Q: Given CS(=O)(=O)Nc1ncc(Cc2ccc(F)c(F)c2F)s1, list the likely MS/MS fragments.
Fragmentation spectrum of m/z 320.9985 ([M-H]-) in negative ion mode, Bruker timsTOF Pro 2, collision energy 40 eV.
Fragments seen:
strong (over 30%): 193.989,220.999,222.007
medium (5 to 30%): 78.986,81.975,196.004,202.000
weak (up to 5%): 200.992,209.033,242.014
CCS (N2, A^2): 167.9
